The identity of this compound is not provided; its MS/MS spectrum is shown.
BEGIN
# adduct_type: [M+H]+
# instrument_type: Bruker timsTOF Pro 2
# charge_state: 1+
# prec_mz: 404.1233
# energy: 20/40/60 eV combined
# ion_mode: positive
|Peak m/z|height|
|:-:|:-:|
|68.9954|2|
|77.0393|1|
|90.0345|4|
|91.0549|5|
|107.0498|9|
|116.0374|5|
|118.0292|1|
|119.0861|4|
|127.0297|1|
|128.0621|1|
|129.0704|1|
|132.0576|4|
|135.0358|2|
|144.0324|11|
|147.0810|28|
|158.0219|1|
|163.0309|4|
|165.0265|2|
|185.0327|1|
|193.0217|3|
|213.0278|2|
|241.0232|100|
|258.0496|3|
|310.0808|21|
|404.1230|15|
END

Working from [M+H]+: M = 404.1233 - 1.0073 = 403.1160 Da.
formula_candidates=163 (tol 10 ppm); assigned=C20H16F3N3O3; error=+4.1 ppm; rdbe=13
Interpretation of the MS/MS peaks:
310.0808 C14H11F3N3O2+, loss of C6H6O
241.0232 C10H4F3N2O2+, loss of C10H13NO
116.0374 C7H4N2+, loss of C13H13F3NO3
Formula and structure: C20H16F3N3O3; O=C(c1cccc(-c2noc(C(F)(F)F)n2)c1)N1CCCC1c1ccc(O)cc1
